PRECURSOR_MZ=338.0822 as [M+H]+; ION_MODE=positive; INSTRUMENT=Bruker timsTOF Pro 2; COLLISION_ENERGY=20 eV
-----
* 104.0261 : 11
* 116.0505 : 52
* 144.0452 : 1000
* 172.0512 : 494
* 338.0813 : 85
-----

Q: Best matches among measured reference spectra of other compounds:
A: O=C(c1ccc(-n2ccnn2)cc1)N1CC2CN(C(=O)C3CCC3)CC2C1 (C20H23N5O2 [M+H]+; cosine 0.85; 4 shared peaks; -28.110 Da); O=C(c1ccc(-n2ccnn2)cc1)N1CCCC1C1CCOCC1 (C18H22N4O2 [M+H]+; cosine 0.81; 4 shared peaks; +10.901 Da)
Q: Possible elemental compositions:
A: C15H11N7OS (+1.0 ppm), C11H16FN3O6S (+1.6 ppm), C14H22Cl2NO2P (-4.7 ppm); 92 CHNOPSFCl formulas within 10 ppm
Q: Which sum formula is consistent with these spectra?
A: C15H11N7OS
Q: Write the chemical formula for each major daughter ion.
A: 172.0512 C9H6N3O+
Q: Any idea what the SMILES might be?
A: O=C(Nc1nnc(-c2cccs2)[nH]1)c1ccc(-n2ccnn2)cc1
